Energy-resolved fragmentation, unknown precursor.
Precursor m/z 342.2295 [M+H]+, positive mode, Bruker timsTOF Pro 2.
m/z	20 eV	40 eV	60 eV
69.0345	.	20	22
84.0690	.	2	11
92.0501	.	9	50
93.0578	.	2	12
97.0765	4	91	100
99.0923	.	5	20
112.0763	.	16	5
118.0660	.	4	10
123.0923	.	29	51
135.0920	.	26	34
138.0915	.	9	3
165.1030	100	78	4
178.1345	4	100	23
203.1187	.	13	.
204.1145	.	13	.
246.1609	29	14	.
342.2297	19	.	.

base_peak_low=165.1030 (C9H13N2O+); base_peak_high=97.0765 (C5H9N2+)
{"formula": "C19H27N5O", "smiles": "Cc1cc(C)n(C(C)CC(=O)N2CCN(Cc3ccccn3)CC2)n1", "name": "3-(3,5-dimethyl-1H-pyrazol-1-yl)-1-{4-[(pyridin-2-yl)methyl]piperazin-1-yl}butan-1-one"}
